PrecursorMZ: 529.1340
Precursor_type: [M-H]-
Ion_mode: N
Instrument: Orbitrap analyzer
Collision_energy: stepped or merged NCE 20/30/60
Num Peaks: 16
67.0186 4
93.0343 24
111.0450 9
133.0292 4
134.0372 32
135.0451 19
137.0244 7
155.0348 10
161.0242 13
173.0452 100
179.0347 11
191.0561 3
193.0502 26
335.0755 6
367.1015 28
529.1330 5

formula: C26H26O12
groups: carboxylic acid, ester, phenol, alcohol, methoxy, benzene ring
smiles: COc1ccc(C=CC(=O)OC2C(O)CC(O)(C(=O)O)CC2OC(=O)C=Cc2ccc(O)c(O)c2)cc1O
